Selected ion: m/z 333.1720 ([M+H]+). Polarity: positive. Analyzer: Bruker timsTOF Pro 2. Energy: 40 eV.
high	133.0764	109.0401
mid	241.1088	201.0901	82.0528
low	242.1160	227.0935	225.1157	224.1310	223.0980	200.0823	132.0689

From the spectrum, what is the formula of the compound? C20H20N4O. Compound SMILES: Cn1cnc(C(=O)N2CCN(Cc3ccccc3)c3ccccc32)c1.
